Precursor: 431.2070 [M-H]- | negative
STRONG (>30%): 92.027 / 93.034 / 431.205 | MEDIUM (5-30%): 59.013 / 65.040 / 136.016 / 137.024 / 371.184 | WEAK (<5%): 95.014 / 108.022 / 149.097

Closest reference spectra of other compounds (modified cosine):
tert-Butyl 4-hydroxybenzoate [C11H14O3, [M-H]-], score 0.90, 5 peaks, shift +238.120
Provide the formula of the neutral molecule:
C24H32O7
Precursor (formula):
C24H31O7-
What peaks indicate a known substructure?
59.013 = acetate or sugar cross-ring ion
Which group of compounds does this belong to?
Benzene and substituted derivatives / Benzoic acids and derivatives
SMILES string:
CC(=O)OC1CC(O)(C(C)C)C2C(OC(=O)c3ccc(O)cc3)CC3(C)OC3CC12C
MS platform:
Orbitrap ID-X, MSn scans merged into one pseudo-MS2
Which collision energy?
NCE 20/40/45/60 merged
